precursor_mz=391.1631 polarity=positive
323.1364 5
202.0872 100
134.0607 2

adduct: [M+H]+
candidate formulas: C21H21F3N2O2 (+0.8 ppm), C15H23FN4O7 (+1.9 ppm), C19H20F6N2 (+7.1 ppm); 120 CHNOPSFCl formulas within 10 ppm
formula: C21H21F3N2O2
groups: amide; benzene ring; trifluoromethyl
smiles: CN(C(=O)C1CC1)c1ccccc1C(=O)NCCc1ccc(C(F)(F)F)cc1
instrument: Bruker timsTOF Pro 2
collision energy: 20 eV
ccs: 183.6
